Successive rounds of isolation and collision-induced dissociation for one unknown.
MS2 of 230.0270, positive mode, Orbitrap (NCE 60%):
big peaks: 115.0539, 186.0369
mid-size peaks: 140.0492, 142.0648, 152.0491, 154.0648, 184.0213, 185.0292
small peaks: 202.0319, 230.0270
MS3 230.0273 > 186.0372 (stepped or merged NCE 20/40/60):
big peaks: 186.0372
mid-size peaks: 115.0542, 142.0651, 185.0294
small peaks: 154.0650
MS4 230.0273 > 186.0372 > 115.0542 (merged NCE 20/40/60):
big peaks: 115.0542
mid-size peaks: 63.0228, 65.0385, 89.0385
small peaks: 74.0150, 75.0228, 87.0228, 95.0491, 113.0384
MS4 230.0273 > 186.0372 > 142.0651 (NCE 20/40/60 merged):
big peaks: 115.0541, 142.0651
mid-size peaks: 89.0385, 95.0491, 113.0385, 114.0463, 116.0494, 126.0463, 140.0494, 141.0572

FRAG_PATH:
C12H8NO2S+ -(CO2)-> C11H8NS+ -(CS)-> C10H8N+
1. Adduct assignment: [M+H]+
2. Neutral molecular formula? C12H7NO2S
3. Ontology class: Organoheterocyclic compounds / Quinolines and derivatives
4. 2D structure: O=C(O)c1cc2cc3ccccc3nc2s1
